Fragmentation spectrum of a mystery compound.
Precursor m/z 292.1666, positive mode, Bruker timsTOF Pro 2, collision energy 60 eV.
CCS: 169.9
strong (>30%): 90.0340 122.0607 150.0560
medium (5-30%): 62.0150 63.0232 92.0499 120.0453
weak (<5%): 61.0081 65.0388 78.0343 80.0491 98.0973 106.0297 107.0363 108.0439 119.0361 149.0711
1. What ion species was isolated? [M+H]+
2. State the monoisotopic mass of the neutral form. 291.1583
3. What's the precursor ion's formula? C15H22N3O3+
4. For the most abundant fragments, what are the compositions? 150.0560 C8H8NO2+; 122.0607 C7H8NO+; 90.0340 C6H4N+
5. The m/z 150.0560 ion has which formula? C8H8NO2+
6. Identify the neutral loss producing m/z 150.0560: C7H14N2O
7. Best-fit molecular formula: C15H21N3O3
8. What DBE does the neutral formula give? 7
9. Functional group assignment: amide, lactam, methoxy, pyridine
10. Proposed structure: CCC1C(=O)NCCCN1C(=O)c1cncc(COC)c1
